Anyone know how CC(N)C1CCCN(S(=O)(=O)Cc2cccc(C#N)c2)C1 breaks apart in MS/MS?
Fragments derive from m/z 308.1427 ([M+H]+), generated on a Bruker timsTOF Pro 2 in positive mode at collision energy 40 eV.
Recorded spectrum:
{'89.039': 70 C7H5+, '96.081': 22 C6H10N+, '116.050': 999 C8H6N+, '159.092': 47, '198.115': 20, '199.123': 22, '227.154': 67}
Ion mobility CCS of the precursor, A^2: 174.7
